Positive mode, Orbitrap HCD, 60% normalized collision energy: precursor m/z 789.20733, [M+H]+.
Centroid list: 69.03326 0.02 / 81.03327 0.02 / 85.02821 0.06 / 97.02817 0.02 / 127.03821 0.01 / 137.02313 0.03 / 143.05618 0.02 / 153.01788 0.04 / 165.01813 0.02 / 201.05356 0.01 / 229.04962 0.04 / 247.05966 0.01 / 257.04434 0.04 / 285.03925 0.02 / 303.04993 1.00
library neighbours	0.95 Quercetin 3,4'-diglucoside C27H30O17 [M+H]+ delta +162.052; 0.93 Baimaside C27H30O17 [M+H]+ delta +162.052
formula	C33H40O22
class	Phenylpropanoids and polyketides > Flavonoids
np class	Shikimates and Phenylpropanoids; Flavonoids; Flavonols
smiles	O=c1c(OC2OC(CO)C(O)C(O)C2O)c(-c2ccc(O)c(O)c2)oc2cc(OC3OC(COC4OC(CO)C(O)C(O)C4O)C(O)C(O)C3O)cc(O)c12
name	Quercetin 3-O-beta-D-glucose-7-O-beta-D-gentiobioside
